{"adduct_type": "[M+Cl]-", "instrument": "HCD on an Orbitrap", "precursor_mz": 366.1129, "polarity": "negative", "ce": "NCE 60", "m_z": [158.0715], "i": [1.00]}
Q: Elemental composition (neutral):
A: C19H17N5O
Q: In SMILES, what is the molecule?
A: Cc1cc(-c2ccncc2)nn1CCNC(=O)c1cccc(C#N)c1
